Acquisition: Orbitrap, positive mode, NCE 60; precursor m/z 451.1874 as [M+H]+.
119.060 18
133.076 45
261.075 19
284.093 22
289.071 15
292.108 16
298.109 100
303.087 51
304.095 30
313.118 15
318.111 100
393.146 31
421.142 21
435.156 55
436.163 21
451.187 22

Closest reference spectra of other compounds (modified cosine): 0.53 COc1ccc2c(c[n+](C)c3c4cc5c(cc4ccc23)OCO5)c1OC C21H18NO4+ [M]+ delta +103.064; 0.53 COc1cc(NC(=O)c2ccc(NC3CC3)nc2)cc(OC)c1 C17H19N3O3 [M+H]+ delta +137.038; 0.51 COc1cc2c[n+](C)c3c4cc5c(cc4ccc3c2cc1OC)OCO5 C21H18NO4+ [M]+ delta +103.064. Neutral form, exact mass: 450.1804. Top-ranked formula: C26H22N6O2. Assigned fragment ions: 435.156 C25H19N6O2+, 318.111 C18H14N4O2+, 298.109 C18H12N5+. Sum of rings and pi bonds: 19. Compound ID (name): 1-(3,5-dimethoxyphenyl)-3-(1-methyl-1H-benzimidazol-2-yl)-1H-pyrrolo[2,3-b]quinoxalin-2-amine. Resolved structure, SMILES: c1cccc2nc3c(nc12)c(-c1nc2ccccc2n1C)c(N)n3-c1cc(OC)cc(OC)c1.
